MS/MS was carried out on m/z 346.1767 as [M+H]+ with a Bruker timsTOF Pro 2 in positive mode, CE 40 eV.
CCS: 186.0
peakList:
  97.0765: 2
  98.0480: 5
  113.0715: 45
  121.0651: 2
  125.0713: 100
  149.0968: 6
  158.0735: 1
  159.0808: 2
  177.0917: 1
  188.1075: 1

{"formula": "C18H23N3O4", "smiles": "COc1ccc(C2(C(=O)NCc3cn(C)nc3OC)CC(O)C2)cc1"}
